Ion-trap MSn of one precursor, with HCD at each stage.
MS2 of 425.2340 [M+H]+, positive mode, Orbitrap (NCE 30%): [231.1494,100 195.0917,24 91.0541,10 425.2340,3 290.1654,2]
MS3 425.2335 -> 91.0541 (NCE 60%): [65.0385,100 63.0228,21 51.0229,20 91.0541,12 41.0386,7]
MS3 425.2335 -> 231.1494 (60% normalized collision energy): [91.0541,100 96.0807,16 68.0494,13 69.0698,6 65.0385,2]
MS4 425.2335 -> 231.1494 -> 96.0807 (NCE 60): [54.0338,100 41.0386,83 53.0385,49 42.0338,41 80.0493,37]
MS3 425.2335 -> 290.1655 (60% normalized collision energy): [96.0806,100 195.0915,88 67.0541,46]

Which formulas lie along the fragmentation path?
C27H29N4O+ -(C20H22N4O)-> C7H7+
C27H29N4O+ -(C13H10N2)-> C14H19N2O+ -(C8H9NO)-> C6H10N+
C27H29N4O+ -(C8H9NO)-> C19H20N3+
Q: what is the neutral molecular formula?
C27H28N4O
Structure, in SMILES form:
c1ccccc1CNC(=O)C(C1CCNCC1)n1c(-c2ccccc2)nc2ccccc21
